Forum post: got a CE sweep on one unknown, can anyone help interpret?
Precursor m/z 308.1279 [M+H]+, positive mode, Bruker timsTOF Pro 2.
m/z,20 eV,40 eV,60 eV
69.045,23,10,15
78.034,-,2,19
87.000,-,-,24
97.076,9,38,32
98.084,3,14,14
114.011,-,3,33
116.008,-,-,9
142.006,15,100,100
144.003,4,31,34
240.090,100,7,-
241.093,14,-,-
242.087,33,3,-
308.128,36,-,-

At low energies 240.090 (C11H15ClN3O+) dominates the spectrum; 142.006 (C6H5ClNO+) does so at high energies.
Q: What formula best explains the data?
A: C14H18ClN5O
Q: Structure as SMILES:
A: CN1CCN(C(=O)c2cc(Cl)cn2C)CC1c1ncc[nH]1
